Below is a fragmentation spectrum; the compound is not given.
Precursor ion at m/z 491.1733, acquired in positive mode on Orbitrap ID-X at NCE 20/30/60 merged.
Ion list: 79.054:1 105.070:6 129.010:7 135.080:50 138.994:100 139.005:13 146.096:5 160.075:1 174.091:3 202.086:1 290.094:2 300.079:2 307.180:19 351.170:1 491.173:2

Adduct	[M+H]+
Neutral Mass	490.1659
Precursor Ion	C28H28ClN2O4+
Fragments	307.180 C20H23N2O+; 138.994 C7H4ClO+; 135.080 C9H11O+
Formula	C28H27ClN2O4
Smiles	CCc1ccc(N2C(=O)CC(N(CCc3ccc(OC)cc3)C(=O)c3ccc(Cl)cc3)C2=O)cc1
